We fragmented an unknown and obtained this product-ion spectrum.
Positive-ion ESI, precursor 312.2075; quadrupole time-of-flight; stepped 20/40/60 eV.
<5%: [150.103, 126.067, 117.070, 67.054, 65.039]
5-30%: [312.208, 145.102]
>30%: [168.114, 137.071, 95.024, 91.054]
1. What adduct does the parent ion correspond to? [M+H]+
2. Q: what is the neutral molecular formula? C19H25N3O
3. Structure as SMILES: CC(C)n1ccc(C(=O)N(C)C2CCCC2c2ccccc2)n1
